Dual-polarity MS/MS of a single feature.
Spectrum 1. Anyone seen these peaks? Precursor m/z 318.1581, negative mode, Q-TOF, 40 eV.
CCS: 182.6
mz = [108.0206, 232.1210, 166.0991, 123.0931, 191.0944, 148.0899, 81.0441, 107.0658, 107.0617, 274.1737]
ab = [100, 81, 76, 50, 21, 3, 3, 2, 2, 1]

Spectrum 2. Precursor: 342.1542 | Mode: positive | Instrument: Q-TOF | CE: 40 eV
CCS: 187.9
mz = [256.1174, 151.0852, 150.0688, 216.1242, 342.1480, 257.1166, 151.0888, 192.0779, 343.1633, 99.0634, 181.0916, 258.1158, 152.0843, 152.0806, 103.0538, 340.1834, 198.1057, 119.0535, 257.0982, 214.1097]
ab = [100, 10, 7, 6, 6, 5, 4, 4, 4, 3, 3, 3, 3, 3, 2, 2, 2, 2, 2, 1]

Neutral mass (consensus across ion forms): 319.1654 from 318.1581 as [M-H]-, 319.1650 from 342.1542 as [M+Na]+
{"formula": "C15H21N5O3", "fragments": "from the [M+Na]+ precursor, 256.1174 C11H15N5NaO+, 216.1242 C11H14N5+", "smiles": "CC(C)(C)c1cc(C(=O)Nc2ccn(C(C)(C)C(=O)O)n2)[nH]n1"}
